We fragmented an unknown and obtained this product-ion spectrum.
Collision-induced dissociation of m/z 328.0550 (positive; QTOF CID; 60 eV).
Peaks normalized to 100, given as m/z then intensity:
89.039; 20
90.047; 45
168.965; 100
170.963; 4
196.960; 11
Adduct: [M+H]+
Neutral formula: C14H18BrNO3
Tentative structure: COC1CC(CO)N(C(=O)c2cccc(Br)c2C)C1
